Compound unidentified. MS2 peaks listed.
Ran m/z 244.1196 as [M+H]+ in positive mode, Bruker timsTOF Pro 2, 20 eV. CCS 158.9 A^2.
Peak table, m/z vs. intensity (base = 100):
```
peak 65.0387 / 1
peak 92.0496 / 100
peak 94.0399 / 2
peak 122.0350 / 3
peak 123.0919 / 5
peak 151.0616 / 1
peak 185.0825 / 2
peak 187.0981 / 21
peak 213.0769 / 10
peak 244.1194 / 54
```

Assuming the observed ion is [M+H]+, M is 244.1196 - 1.0073 = 243.1123 Da.
10 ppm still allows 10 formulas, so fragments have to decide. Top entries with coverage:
C12H13N5O +1.3 ppm, 100%
C12H21NS2 +3.2 ppm, 78%
C9H14FN5O2 -3.4 ppm, 77%
C10H18N3O2P -5.5 ppm, 76%
C11H18ClN3O -6.2 ppm, 74%
Second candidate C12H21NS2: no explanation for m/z 187.0981. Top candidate C12H13N5O: C10H11N4+.
Most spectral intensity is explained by C12H13N5O; it sits at +1.3 ppm with RDBE 9.
Main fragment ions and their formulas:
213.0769 C11H9N4O+, loss of methylamine (CH5N)
187.0981 C10H11N4+, loss of C2H3NO
123.0919 C7H11N2+, loss of C5H3N3O
122.0350 C5H4N3O+, loss of C7H10N2
92.0496 C6H6N+, loss of C6H8N4O
Fragments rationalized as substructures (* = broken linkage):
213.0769 *c1nccnc1C(=O)N(*)Cc1cccnc1
123.0919 *N(C)Cc1cccnc1
122.0350 *C(=O)c1nccnc1N
92.0496 *Cc1cccnc1
Pretty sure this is CN(Cc1cccnc1)C(=O)c1nccnc1N - formula checks out as C12H13N5O.
